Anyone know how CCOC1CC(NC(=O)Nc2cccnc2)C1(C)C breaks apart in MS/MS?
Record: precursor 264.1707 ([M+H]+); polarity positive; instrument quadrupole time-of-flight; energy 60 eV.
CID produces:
66.034,3
68.050,11 C4H6N+
78.034,33 C5H4N+
93.045,9 C5H5N2+
94.029,6 C5H4NO+
95.061,55 C5H7N2+
121.040,100 C6H5N2O+
Collision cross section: 172.5
